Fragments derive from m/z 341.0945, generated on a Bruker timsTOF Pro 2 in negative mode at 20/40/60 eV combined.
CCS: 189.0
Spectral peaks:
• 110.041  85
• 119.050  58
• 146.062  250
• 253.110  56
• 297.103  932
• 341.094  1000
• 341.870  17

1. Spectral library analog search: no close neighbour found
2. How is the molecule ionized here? [M-H]-
3. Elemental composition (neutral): C18H15FN2O4
4. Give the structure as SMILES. O=C(O)c1cccc(C(=O)NC2CCN(c3ccccc3F)C2=O)c1
